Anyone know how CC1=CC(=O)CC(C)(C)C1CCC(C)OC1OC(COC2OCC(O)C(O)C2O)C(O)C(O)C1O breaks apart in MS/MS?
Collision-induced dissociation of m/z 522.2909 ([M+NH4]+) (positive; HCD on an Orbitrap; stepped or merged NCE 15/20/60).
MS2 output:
211.1697|100.0 [C13H23O2+] 207.0655|35.4 373.2224|31.4 [C19H33O7+] 193.1590|21.6 [C13H21O+] 177.0550|21.4 133.1012|19.5 [C10H13+] 175.1484|17.9 [C13H19+] 135.1168|13.2 [C10H15+]
